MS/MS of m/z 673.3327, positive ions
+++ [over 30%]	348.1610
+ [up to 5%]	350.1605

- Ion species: [2M+Na]+
- Suggest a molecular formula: C17H27NO3S
- Which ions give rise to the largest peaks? 348.1610 C17H27NNaO3S+
- Which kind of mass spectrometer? Bruker timsTOF Pro 2
- CE: 40 eV
- CCS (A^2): 270.6
